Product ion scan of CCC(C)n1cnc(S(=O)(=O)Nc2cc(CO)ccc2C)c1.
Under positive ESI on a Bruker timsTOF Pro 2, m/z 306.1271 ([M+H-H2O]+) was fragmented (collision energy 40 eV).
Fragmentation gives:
91.054; 17 | 92.062; 15 | 99.001; 3 | 116.004; 15 | 117.058; 4 | 118.065; 18 | 119.073; 100 | 132.081; 28 | 142.065; 6 | 157.076; 3 | 159.092; 31 | 186.103; 27
